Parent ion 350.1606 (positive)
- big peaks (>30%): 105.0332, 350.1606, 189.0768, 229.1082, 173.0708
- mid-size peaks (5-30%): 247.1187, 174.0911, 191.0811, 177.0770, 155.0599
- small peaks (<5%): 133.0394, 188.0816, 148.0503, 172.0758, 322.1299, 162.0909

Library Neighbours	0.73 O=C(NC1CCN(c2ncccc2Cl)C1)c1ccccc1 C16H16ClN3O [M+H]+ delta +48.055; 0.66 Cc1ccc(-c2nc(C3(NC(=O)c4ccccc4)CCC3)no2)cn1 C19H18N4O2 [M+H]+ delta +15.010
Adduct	[M+H]+
Formula	C19H19N5O2
Precursor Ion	C19H20N5O2+
Fragments	229.1082 C12H13N4O+, 189.0768 C9H9N4O+, 174.0911 C11H12NO+, 173.0708 C10H9N2O+, 105.0332 C7H5O+
Groups	amide; benzene ring; pyridine; pyrrolidine
Smiles	Cc1noc(-c2cccnc2N2CCC(NC(=O)c3ccccc3)C2)n1
Instrument	Orbitrap ID-X
Collision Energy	30% (normalized)
